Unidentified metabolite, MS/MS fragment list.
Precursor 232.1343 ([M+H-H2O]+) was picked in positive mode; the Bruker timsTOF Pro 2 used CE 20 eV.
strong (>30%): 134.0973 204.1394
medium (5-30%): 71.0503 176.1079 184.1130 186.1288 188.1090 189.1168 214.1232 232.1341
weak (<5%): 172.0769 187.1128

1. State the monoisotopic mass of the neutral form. 249.1365
2. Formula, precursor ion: C14H18NO2+
3. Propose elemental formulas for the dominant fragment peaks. 214.1232 C14H16NO+, 204.1394 C13H18NO+, 189.1168 C12H15NO+, 188.1090 C12H14NO+, 184.1130 C13H14N+, 176.1079 C11H14NO+, 134.0973 C9H12N+, 71.0503 C4H7O+
4. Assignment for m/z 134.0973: C9H12N+
5. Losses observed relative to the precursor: H2O (water) to 214.1232, CO (carbon monoxide) to 204.1394
6. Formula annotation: C14H19NO3
7. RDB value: 6
8. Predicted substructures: amide; alcohol; benzene ring
9. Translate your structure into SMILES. Cc1cc(C)c(NC(=O)C2CCCO2)cc1CO
